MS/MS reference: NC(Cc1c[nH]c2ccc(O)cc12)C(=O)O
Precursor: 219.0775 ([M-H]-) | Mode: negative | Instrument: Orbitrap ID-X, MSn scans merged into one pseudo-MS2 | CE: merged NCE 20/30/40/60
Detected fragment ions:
large:
144.045; 132.045
medium:
219.077; 158.061; 124.016; 131.037; 74.024; 157.053; 78.011
small:
104.050; 175.087
